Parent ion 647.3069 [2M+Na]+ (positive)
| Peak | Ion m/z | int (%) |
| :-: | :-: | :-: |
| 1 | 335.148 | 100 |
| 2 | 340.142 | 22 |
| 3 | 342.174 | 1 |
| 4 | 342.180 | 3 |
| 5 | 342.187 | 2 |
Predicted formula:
C17H20N4O2
Calculate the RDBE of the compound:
10
Instrument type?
Bruker timsTOF Pro 2
Collision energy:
20 eV
CCS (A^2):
244.4
